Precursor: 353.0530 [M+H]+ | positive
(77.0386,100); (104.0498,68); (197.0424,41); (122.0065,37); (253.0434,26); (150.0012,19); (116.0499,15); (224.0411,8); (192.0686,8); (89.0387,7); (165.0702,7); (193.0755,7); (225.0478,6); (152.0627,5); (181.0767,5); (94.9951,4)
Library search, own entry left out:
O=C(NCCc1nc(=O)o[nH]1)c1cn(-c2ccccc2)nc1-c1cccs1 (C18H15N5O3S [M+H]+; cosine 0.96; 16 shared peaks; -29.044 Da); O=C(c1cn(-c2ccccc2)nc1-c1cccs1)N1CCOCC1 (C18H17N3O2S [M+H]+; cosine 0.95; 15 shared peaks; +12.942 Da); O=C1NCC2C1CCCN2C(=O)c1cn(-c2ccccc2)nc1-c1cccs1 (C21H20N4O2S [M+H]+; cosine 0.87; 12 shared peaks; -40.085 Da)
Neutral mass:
352.0453
Formulas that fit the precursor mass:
C19H7F3N2O2 (-0.7 ppm), C17H12N4OS2 (+1.3 ppm), C16H9ClN6O2 (-5.2 ppm), C13H18ClFN2O2S2 (-7.1 ppm), C13H9F5N2O4 (-7.2 ppm); 143 CHNOPSFCl formulas within 10 ppm
Which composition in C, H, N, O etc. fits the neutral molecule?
C17H12N4OS2
Characteristic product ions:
77.0386 = phenyl
Unsaturation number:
14
Which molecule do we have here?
1-phenyl-N-(1,3-thiazol-2-yl)-3-(thiophen-2-yl)-1H-pyrazole-4-carboxamide
Suggested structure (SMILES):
O=C(Nc1nccs1)c1cn(-c2ccccc2)nc1-c1cccs1
Instrument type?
Bruker timsTOF Pro 2
Collision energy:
60 eV
CCS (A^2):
180.2
